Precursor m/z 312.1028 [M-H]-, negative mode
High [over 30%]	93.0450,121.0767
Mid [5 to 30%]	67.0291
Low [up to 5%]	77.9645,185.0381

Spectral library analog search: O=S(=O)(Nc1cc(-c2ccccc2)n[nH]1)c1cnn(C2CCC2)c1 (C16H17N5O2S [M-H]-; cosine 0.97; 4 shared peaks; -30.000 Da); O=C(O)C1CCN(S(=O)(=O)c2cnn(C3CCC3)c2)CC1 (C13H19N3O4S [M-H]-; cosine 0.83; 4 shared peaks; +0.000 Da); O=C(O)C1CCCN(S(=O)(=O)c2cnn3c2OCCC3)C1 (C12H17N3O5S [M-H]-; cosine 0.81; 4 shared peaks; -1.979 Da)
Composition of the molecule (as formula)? C13H19N3O4S
Key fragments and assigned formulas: 121.0767 C7H9N2-; 93.0450 C5H5N2-; 77.9645 NO2S-; 67.0291 C3H3N2-
Structure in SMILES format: CC1(C(=O)O)CCCN1S(=O)(=O)c1cnn(C2CCC2)c1
Which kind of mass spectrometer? Bruker timsTOF Pro 2
Collision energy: 60 eV
CCS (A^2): 166.7
